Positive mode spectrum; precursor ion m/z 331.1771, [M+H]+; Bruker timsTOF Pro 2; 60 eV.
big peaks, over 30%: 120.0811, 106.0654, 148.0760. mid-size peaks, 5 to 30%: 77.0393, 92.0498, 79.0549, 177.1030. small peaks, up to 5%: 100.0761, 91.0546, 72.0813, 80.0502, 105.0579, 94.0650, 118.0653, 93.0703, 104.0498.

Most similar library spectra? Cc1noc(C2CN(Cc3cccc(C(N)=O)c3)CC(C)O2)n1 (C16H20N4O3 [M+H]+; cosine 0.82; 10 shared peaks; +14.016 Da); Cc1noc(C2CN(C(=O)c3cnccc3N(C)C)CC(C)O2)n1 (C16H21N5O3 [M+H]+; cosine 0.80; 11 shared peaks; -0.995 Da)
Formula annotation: C17H22N4O3
Which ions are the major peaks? 177.1030 C10H13N2O+, 148.0760 C9H10NO+, 120.0811 C8H10N+, 106.0654 C7H8N+, 100.0761 C5H10NO+, 92.0498 C6H6N+, 91.0546 C7H7+, 77.0393 C6H5+
Peaks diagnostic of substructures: 100.0761 = methylene-morpholinium
Structure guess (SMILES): Cc1cncc(CCC(=O)N2CC(C)OC(c3nc(C)no3)C2)c1
Can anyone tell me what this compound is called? 1-[(2R,6R)-2-methyl-6-(3-methyl-1,2,4-oxadiazol-5-yl)morpholin-4-yl]-3-(5-methylpyridin-3-yl)propan-1-one
